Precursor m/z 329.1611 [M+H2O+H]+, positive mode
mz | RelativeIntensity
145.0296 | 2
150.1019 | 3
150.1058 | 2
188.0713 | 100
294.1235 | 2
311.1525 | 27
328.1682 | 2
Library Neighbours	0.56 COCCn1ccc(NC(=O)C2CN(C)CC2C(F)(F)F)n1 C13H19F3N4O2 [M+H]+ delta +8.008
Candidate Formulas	C9H20ClFN8O (0.0 ppm), C17H18N4O2 (+0.9 ppm), C13H26O6S (-5.6 ppm), C14H22N4O2S (-10.0 ppm); 32 CHNOPSFCl formulas within 10 ppm
Formula	C17H18N4O2
Neutral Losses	H2O (water) to 311.1525
Smiles	c12ccccc1c(C(=O)N1CCNCC1c1cnn(C)c1)co2
Instrument	Bruker timsTOF Pro 2
Collision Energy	20 eV
Ccs	184.8
